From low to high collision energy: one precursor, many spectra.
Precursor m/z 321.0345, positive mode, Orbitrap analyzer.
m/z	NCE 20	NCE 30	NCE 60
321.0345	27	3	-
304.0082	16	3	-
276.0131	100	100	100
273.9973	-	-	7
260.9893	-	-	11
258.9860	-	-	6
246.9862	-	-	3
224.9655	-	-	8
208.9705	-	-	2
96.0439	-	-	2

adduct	[M+H]+
fragments	304.0082 C13H11BrN3O+, 276.0131 C12H11BrN3+
formula	C13H13BrN4O
smiles	NC(=O)C1CCCN1c1ncc2cc(Br)ccc2n1
